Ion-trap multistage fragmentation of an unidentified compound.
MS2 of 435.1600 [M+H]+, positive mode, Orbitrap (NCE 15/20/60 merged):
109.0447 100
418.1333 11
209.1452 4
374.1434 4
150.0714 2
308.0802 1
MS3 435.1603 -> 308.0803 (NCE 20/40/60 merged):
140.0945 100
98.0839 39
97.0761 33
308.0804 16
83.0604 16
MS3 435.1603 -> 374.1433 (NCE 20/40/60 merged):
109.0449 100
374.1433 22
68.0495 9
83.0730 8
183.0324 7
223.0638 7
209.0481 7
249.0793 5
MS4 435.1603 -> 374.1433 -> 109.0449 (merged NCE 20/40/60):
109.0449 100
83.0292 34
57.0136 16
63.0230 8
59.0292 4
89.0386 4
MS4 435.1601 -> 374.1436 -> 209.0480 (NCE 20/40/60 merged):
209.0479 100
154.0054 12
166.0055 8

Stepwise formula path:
C21H25ClFN4O3+ -(C7H10FN)-> C14H15ClN3O3+
C21H25ClFN4O3+ -(CH3NO2)-> C20H22ClFN3O+ -(C13H16ClN3O)-> C7H6F+
C21H25ClFN4O3+ -(CH3NO2)-> C20H22ClFN3O+ -(C10H12FN)-> C10H10ClN2O+
{"formula": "C21H24ClFN4O3", "class": "Benzene and substituted derivatives / N-phenylureas", "smiles": "CC1CN(Cc2ccc(F)cc2)CCN1C(=O)COc1ccc(Cl)cc1NC(N)=O"}
